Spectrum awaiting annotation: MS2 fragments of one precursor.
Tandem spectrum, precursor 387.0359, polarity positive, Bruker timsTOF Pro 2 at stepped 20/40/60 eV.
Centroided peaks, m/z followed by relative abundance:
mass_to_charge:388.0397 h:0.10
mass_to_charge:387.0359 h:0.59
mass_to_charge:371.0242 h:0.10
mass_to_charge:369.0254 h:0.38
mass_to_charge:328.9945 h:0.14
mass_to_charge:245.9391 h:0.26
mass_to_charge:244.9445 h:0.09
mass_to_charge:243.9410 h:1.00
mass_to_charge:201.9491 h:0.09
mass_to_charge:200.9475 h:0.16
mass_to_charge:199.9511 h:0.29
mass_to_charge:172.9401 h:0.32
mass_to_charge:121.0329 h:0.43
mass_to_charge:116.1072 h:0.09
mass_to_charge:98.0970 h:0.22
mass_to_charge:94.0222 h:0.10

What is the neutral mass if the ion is [M+H]+? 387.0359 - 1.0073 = 386.0286 Da.
Allowing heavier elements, C15H16BrFN2O4 fits at +2.3 ppm (RDBE 8).
Identify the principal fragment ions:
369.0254 C15H15BrFN2O3+, loss of water (H2O)
328.9945 C12H11BrFN2O3+, loss of C3H6O
243.9410 C8H4BrFNO2+, loss of C7H13NO2
199.9511 C7H4BrFN+, loss of C8H13NO4
121.0329 C7H4FN+, loss of C8H13BrNO4
116.1072 C6H14NO+, loss of C9H3BrFNO3
98.0970 C6H12N+, loss of C9H5BrFNO4
Annotation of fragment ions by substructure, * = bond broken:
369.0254 *C(C)CN(CC(*)C)C(=O)Cn1c(=O)oc2cc(Br)c(F)cc21
243.9410 *Cn1c(=O)oc2cc(Br)c(F)cc21
116.1072 *N1CC(C)OC(C)C1
Correct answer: CC1CN(C(=O)Cn2c(=O)oc3cc(Br)c(F)cc32)CC(C)O1 with formula C15H16BrFN2O4
